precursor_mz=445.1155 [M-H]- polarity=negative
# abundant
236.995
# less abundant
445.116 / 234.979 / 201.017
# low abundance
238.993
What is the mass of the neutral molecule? 446.1231. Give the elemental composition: C23H24ClFN2O2S. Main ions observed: 236.995 C12H7ClFS-; 234.979 C12H5ClFS-; 201.017 C12H6FS-. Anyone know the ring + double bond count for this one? 12. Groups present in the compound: amide, lactam, benzene ring, aryl fluoride, aryl chloride. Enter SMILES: O=C(NC1CCC(N2CCCC2=O)CC1)c1c(F)cccc1Sc1ccc(Cl)cc1. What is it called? 2-[(4-chlorophenyl)sulfanyl]-6-fluoro-N-[4-(2-oxopyrrolidin-1-yl)cyclohexyl]benzamide. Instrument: Bruker timsTOF Pro 2. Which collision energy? 20 eV. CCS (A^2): 215.2.
